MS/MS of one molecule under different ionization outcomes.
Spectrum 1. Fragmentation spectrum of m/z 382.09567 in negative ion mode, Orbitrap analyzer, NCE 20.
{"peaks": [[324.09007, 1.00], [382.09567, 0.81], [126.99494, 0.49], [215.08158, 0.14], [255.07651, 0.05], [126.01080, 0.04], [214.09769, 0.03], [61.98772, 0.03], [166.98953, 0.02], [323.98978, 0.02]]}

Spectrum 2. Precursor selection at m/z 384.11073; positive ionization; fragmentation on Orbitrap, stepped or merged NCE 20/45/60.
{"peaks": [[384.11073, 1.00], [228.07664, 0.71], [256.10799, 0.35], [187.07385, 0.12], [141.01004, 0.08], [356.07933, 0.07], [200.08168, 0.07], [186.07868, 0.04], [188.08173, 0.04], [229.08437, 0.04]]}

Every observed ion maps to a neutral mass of 383.1029 from 382.09567 as [M-H]-; 383.1035 from 384.11073 as [M+H]+.
{"formula": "C20H18ClN3O3", "fragments": "from the [M-H]- precursor, 324.09007 C18H15ClN3O-; 255.07651 C14H11N2O3-; 214.09769 C12H12N3O-; 126.99494 C6H4ClO-", "smiles": "CCOc1ccc(-c2cccc(NC(=O)COc3ccc(Cl)cc3)c2)nn1"}
